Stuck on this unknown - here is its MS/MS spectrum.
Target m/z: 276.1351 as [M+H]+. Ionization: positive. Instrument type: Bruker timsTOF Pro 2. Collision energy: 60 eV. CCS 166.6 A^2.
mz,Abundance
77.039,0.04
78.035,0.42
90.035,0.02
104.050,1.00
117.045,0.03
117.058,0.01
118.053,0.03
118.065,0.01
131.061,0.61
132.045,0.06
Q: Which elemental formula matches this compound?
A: C14H17N3O3
Q: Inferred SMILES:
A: O=C(Cc1cnn2ccccc12)N1CCOC(CO)C1
